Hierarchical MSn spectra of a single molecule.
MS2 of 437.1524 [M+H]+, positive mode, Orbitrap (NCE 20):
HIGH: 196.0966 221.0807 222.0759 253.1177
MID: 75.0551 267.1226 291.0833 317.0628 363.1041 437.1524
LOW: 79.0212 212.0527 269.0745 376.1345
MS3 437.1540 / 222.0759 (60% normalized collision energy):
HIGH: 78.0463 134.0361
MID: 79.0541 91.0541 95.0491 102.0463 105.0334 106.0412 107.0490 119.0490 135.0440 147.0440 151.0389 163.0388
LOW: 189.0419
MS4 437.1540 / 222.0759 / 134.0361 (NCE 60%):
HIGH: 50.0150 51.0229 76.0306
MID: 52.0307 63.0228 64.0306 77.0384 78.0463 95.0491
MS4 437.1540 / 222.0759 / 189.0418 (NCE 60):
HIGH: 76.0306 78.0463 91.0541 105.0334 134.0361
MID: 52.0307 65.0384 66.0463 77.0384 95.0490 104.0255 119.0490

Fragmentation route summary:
C18H24F3N2O7+, minus C7H12F3NO3 gives C11H12NO4+, minus C3H6NO2 gives C8H6O2+
C18H24F3N2O7+, minus C7H12F3NO3 gives C11H12NO4+, minus CH5O gives C10H7NO3+
Formula: C18H23F3N2O7
Smiles: CN1C(=O)NC(c2cc(OC)c(OC)c(OC)c2)C(C(=O)OCC)C1(O)C(F)(F)F
